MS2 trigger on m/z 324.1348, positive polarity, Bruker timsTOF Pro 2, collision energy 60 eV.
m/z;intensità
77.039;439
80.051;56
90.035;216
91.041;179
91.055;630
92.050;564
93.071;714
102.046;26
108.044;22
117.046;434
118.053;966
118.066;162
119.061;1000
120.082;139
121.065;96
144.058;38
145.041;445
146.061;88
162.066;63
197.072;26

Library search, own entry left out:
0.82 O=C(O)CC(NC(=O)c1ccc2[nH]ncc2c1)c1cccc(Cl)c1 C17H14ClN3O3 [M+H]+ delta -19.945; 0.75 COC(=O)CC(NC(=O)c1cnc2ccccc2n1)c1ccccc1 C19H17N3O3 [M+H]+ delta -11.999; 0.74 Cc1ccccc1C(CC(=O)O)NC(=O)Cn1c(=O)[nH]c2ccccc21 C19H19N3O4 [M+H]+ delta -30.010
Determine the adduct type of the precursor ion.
[M+H]+
Best-fit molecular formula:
C18H17N3O3
Identify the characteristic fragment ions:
91.055 = benzyl/tropylium, 77.039 = phenyl
Which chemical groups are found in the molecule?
carboxylic acid; amide; benzene ring; pyrazole
Can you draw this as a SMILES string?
c1(C(CC(=O)O)NC(=O)c2ccc3[nH]ncc3c2)ccccc1C
Substance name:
3-[(1H-indazol-5-yl)formamido]-3-(2-methylphenyl)propanoic acid
